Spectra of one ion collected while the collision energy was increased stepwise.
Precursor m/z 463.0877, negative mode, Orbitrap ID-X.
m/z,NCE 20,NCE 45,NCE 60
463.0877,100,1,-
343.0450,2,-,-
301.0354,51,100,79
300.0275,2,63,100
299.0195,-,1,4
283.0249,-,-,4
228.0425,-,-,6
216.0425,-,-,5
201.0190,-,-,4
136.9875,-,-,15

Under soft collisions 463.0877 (C21H19O12-) leads; under hard collisions 300.0275 (C15H8O7-) leads.
Adduct: [M-H]-
Fragments: 301.0354 C15H9O7-, 300.0275 C15H8O7-
Formula: C21H20O12
Name: 6-Hydroxyluteolin 7-glucoside
Smiles: O=c1cc(-c2ccc(O)c(O)c2)oc2cc(OC3OC(CO)C(O)C(O)C3O)c(O)c(O)c12
Reported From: Globularia alypum, Salvia rosmarinus and others
